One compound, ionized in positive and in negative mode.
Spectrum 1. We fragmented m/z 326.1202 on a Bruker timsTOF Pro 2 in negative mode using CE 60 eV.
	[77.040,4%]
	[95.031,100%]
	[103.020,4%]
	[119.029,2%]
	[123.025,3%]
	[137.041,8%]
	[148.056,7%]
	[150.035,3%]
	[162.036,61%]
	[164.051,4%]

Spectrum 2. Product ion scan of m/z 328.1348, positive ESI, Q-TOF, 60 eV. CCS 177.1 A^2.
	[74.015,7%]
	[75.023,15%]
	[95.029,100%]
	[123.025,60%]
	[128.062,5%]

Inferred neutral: 327.1275 from 326.1202 as [M-H]-, 327.1275 from 328.1348 as [M+H]+
Best-fit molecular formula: C19H18FNO3. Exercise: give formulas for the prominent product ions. from the [M-H]- precursor, 164.051 C9H7FNO-; 162.036 C9H5FNO-; 148.056 C9H7FN-; 137.041 C8H6FO-; 95.031 C6H4F-. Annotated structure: O=C(O)c1ccccc1C1CCN(C(=O)c2ccc(F)cc2)CC1.
